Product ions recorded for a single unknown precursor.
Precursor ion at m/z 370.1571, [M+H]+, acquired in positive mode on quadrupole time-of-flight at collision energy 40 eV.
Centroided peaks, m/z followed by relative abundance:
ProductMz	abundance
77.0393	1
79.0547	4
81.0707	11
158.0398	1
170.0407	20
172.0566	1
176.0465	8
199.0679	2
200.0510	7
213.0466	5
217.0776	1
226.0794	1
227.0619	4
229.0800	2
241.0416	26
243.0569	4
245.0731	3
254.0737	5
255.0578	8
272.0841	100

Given [M+H]+, one obtains M = 370.1571 - 1.0073 = 369.1498 Da.
Tolerance 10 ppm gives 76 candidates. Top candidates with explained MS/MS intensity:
C13H20FN9OS +0.7 ppm, 96%
C12H27N5O4S2 -1.7 ppm, 96%
C20H20FN3O3 +2.6 ppm, 99%
C12H19N9O5 -3.0 ppm, 99%
C13H28N3O5PS +3.0 ppm, 96%
Both C20H20FN3O3 and C12H19N9O5 annotate the same product ions, yet the formula is C20H20FN3O3 (+2.6 ppm, RDBE 12).
Working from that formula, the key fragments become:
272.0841 C14H11FN3O2+, loss of C6H10O
255.0578 C14H8FN2O2+, loss of C6H13NO
254.0737 C14H9FN3O+, loss of C6H12O2
243.0569 C13H8FN2O2+, loss of C7H13NO
241.0416 C13H6FN2O2+, loss of C7H15NO
213.0466 C12H6FN2O+, loss of C8H15NO2
81.0707 C6H9+, loss of C14H12FN3O3
This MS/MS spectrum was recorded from Cc1noc2nc(-c3ccc(F)cc3)cc(C(=O)NC3CCC(O)CC3)c12, which has the formula C20H20FN3O3.
